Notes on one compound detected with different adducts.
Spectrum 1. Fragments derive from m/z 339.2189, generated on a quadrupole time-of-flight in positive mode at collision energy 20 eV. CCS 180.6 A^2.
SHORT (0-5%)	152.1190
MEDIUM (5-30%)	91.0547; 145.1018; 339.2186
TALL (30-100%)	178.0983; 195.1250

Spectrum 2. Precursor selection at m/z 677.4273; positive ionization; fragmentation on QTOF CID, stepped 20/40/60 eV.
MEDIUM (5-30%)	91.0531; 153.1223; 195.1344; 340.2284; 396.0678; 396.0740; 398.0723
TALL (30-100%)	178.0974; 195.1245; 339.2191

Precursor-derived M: 338.2116 from 339.2189 as [M+H]+; 338.2100 from 677.4273 as [2M+H]+.
Q: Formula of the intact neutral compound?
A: C20H26N4O
Q: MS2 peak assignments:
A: from the [2M+H]+ precursor, 339.2191 C20H27N4O+, 195.1245 C9H15N4O+, 178.0974 C9H12N3O+, 91.0531 C7H7+
Q: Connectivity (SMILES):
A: O=C(NC(c1ccccc1)C1CCC1)N1CCC(c2c[nH]cn2)CC1
